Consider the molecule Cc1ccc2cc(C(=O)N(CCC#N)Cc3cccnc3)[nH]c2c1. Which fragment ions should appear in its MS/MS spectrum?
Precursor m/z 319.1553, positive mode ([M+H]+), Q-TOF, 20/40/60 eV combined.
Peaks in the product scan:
319.1569 : 100% = C19H19N4O+, 158.0608 : 53% = C10H8NO+, 92.0501 : 28% = C6H6N+, 103.0546 : 21%
130.0658 : 15% = C9H8N+, 162.1033 : 13% = C9H12N3+, 223.1238 : 10%, 121.0765 : 6% = C7H9N2+
94.0656 : 5% = C6H8N+
